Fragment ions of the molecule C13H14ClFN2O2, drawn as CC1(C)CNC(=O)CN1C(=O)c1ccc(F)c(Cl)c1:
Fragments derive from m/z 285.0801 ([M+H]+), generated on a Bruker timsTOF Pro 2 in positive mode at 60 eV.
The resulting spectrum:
128.991, int 1.00; 108.984, int 0.22; 74.015, int 0.05; 93.014, int 0.05; 158.994, int 0.04; 94.021, int 0.02
CCS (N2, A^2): 163.0
